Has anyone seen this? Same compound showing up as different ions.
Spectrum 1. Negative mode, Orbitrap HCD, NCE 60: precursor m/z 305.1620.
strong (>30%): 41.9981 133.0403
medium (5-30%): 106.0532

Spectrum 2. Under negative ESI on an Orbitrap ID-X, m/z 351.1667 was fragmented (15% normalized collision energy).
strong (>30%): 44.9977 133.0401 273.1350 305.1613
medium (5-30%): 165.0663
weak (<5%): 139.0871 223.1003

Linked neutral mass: 306.1693 from 305.1620 as [M-H]-; 306.1685 from 351.1667 as [M+HCOO]-
Determine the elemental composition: C15H22N4O3. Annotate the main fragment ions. from the [M-H]- precursor, 133.0403 C7H5N2O-; 106.0532 C6H6N2-; 41.9981 CNO-. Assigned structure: O=C(Nc1cccc(NC(=O)NCC2(NC)CCC2)c1)OC.
